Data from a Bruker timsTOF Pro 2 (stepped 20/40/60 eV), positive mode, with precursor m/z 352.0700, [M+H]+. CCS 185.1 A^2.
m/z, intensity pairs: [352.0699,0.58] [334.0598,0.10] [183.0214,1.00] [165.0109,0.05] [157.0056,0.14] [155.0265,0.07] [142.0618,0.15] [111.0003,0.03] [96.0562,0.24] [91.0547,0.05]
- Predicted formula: C15H14ClN3O5
- How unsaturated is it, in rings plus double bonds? 10
- List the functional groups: carboxylic acid, amide, benzene ring, pyrazole, aryl chloride
- SMILES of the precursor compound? O=C(O)Cn1ccc(NC(=O)Cc2cc(Cl)c3c(c2)OCCO3)n1
